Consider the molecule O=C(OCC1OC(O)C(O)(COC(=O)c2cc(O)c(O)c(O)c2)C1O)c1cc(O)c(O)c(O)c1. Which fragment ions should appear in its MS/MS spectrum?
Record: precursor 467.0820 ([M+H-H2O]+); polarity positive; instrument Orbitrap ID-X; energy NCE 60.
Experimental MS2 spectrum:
Ion m/z	153.0180	143.0338	79.0177	125.0229
intensity	100	12	7	5
